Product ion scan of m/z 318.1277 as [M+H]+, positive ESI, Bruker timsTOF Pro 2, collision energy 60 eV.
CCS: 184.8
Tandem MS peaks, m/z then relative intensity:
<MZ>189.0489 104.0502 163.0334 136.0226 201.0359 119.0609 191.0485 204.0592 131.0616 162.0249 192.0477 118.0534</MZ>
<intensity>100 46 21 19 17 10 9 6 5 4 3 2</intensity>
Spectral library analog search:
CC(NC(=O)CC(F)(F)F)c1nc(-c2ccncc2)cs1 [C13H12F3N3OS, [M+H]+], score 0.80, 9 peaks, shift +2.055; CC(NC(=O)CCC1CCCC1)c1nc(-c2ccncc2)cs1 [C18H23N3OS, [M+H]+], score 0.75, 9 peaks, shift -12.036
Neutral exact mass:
317.1198
Formula:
C16H19N3O2S
Assign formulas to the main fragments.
204.0592 C10H10N3S+, 189.0489 C10H9N2S+, 163.0334 C8H7N2S+, 162.0249 C8H6N2S+
Annotation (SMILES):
C=CCOC(C)C(=O)NC(C)c1nc(-c2ccncc2)cs1
